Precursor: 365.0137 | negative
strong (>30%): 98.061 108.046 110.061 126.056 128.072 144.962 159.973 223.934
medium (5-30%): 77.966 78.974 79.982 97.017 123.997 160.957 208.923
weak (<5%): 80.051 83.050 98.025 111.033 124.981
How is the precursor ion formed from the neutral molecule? [M-H]-
Formulas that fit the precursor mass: C13H16Cl2N2O4S (+0.5 ppm), C9H15Cl2F2N4O3P (-4.7 ppm), C10H13F3O9S (-6.2 ppm), C9H16Cl2N2O9 (-6.3 ppm), C13H13Cl2FN2O5 (+6.6 ppm); 174 CHNOPSFCl formulas within 10 ppm
Molecular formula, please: C13H16Cl2N2O4S
Which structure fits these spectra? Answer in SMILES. c1(Cl)cc(S(=O)(=O)NCC2(C(N)=O)CCOCC2)ccc1Cl
Instrument: Bruker timsTOF Pro 2
CE: 60 eV
Collision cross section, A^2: 178.8
